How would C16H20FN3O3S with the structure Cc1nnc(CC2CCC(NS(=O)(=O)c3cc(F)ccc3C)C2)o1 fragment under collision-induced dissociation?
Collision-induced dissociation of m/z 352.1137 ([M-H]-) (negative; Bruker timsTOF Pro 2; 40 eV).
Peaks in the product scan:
Strong, > 30 %: [109.0454; 173.0074; 295.0924]
Medium, 5–30 %: [188.0179]
Weak, ≤ 5 %: [125.0416; 352.1116]
